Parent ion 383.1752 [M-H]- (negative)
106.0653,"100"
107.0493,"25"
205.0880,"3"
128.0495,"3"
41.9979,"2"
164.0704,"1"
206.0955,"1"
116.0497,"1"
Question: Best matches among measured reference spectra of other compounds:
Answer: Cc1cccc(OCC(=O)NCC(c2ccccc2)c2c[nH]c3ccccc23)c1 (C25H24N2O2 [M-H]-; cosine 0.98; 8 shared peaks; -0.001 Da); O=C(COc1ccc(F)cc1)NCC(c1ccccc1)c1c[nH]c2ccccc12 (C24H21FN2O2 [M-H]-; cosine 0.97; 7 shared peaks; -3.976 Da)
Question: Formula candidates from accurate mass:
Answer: C15H22F2N8O2 (-2.3 ppm), C17H31ClF2N2OS (+2.9 ppm), C25H24N2O2 (-3.4 ppm); 40 CHNOPSFCl formulas within 5 ppm
Question: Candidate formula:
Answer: C25H24N2O2
Question: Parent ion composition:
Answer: C25H23N2O2-
Question: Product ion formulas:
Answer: 107.0493 C7H7O-, 106.0653 C7H8N-
Question: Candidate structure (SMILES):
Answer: Cc1ccc(OCC(=O)NCC(c2ccccc2)c2c[nH]c3ccccc23)cc1
Question: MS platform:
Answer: Orbitrap ID-X
Question: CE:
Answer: 60% (normalized)
